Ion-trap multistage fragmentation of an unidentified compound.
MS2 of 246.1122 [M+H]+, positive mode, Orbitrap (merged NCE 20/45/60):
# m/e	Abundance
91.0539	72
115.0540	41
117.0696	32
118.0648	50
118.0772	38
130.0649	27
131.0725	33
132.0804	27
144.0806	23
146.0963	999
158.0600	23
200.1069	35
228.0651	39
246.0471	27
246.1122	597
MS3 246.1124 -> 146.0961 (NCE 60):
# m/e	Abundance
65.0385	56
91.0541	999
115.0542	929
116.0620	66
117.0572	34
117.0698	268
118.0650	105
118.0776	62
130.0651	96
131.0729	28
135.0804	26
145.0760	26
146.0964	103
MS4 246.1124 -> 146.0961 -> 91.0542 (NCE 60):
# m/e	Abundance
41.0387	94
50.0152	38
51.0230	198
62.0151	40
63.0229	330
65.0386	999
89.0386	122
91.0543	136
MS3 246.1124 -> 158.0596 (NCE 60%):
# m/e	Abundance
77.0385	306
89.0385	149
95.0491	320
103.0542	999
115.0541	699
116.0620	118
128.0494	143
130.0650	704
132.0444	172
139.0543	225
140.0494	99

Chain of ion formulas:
C14H16NO3+ -(C4H4O3)-> C10H12N+ -(C3H5N)-> C7H7+
C14H16NO3+ -(C4H8O2)-> C10H8NO+
Formula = C14H15NO3
Smiles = O=C(O)C1CC(=O)N(c2ccc3c(c2)CCC3)C1
